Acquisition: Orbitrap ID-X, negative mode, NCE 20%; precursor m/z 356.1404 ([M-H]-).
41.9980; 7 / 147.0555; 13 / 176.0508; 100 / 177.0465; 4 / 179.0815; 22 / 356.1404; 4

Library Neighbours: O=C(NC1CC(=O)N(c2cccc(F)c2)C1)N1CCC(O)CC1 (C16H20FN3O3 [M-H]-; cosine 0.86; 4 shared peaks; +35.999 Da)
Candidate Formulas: C14H29ClNO5P (+1.4 ppm), C11H21F6N3O3 (-2.9 ppm), C19H20FN3O3 (-3.3 ppm); 35 CHNOPSFCl formulas within 5 ppm
Formula: C19H20FN3O3
Fragments: 179.0815 C9H11N2O2-, 147.0555 C8H7N2O-, 41.9980 CNO-
Groups: lactam; methoxy; urea; benzene ring; aryl fluoride
Smiles: COc1ccccc1CNC(=O)NC1CC(=O)N(c2cccc(F)c2)C1
